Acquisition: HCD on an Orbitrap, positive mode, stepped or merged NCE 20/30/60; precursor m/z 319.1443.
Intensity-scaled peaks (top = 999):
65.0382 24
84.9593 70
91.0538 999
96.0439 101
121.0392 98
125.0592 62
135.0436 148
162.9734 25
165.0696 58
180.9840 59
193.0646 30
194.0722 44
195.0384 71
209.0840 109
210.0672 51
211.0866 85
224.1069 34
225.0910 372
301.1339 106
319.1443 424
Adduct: [M+H]+
Formula: C20H18N2O2
Smiles: COc1cccc(C(=O)N(Cc2ccccc2)c2ccccn2)c1
